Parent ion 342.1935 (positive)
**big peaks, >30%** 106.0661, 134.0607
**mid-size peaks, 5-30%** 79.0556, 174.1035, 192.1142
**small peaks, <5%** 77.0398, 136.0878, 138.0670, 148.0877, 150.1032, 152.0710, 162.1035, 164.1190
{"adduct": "[M+H]+", "formula": "C18H23N5O2", "smiles": "Cc1ccc(C(=O)NCC2CCC(c3nc(C4CC4)n[nH]3)O2)c(C)n1", "name": "N-{[(2R,5S)-5-(3-cyclopropyl-1H-1,2,4-triazol-5-yl)oxolan-2-yl]methyl}-2,6-dimethylpyridine-3-carboxamide", "instrument": "Bruker timsTOF Pro 2", "collision_energy": "40 eV", "ccs": "184.7"}
